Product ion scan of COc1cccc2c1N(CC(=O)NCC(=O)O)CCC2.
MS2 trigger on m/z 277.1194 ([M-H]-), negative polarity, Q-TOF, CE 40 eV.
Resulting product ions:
Mass, Rel. Int.
74.025, 100
106.042, 5
132.045, 17
146.062, 47
147.069, 80
148.076, 7
158.048, 8
173.072, 9
CCS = 170.3
